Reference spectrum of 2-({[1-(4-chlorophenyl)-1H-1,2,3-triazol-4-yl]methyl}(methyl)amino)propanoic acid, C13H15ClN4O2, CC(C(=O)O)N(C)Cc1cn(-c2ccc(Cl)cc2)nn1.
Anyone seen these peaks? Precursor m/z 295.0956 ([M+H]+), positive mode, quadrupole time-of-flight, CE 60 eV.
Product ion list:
big peaks [over 30%]: 75.0242 101.0395 102.0476 128.0505 129.0574 | mid-size peaks [5 to 30%]: 74.0164 77.0398 102.0348 103.0421 111.0005 127.0424 164.0271 | small peaks [up to 5%]: 78.0477 126.0350 137.0152 162.0113
CCS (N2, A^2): 171.3
